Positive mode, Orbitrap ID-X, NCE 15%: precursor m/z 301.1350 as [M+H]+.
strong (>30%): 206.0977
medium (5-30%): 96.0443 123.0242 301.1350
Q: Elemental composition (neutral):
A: C17H17FN2O2
Q: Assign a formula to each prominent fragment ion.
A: 206.0977 C12H13FNO+, 123.0242 C7H4FO+, 96.0443 C5H6NO+
Q: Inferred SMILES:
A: c1cccc(C(=O)N2CCC(Oc3ccccn3)CC2)c1F
